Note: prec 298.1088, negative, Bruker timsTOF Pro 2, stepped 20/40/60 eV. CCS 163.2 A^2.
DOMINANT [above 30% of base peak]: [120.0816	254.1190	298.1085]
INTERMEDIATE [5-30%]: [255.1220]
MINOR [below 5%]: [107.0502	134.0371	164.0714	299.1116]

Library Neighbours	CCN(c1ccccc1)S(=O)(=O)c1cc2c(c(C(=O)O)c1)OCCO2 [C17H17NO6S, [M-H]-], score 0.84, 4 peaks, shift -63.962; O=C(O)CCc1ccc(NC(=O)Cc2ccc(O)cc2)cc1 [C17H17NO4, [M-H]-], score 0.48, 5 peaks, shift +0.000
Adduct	[M-H]-
Formula	C17H17NO4
Precursor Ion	C17H16NO4-
Fragments	254.1190 C16H16NO2-, 120.0816 C8H10N-
Smiles	Cc1cc(C)c(C(=O)O)cc1NC(=O)Cc1ccc(O)cc1
